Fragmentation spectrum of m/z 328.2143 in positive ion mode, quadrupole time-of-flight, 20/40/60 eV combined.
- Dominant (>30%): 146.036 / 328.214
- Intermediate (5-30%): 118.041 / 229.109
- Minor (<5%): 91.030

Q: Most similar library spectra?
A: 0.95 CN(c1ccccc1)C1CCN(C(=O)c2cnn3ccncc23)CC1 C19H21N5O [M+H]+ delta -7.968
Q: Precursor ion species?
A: [M+H]+
Q: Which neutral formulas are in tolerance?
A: C17H30ClN3O (-2.2 ppm), C10H27ClFN9 (+2.5 ppm), C18H25N5O (+3.4 ppm), C14H30FNO6 (+4.0 ppm), C15H29N5OS (-6.9 ppm); 15 CHNOPSFCl formulas within 10 ppm
Q: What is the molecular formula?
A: C18H25N5O
Q: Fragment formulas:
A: 229.109 C12H13N4O+, 146.036 C7H4N3O+, 118.041 C6H4N3+
Q: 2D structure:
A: CC1CCC(C)N1C1CCCN(C(=O)c2cnn3cccnc23)C1
